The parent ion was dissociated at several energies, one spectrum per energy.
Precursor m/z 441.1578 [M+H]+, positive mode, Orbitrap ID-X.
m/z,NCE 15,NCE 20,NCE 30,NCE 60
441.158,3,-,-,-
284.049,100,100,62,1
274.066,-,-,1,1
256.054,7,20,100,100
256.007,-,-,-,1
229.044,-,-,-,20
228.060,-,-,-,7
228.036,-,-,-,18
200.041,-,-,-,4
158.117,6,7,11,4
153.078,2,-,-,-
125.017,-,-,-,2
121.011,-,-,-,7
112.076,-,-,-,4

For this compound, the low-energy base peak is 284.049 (C14H10N3O2S+) and the high-energy base peak is 256.054 (C13H10N3OS+).
Fragment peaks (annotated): 284.049 C14H10N3O2S+, 256.054 C13H10N3OS+, 158.117 C8H16NO2+
Provide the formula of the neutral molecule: C22H24N4O4S
Assigned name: ETHYL 1-(2-{7-METHYL-4-OXO-2-PHENYL-4H,5H-[1,3]THIAZOLO[4,5-D]PYRIDAZIN-5-YL}ACETYL)PIPERIDINE-4-CARBOXYLATE
Molecular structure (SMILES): CCOC(=O)C1CCN(C(=O)Cn2nc(C)c3sc(-c4ccccc4)nc3c2=O)CC1
